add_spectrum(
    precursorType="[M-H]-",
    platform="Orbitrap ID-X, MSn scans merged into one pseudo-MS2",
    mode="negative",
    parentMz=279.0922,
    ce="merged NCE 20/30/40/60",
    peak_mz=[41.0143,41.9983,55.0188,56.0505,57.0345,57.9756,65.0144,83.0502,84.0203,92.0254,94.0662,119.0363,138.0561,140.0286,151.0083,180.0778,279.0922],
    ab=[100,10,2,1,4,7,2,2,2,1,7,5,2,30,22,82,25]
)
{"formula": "C12H16N4O2S", "smiles": "O=C(Nc1nc(C2CC2)ns1)N1CCC2(O)CC2C1"}
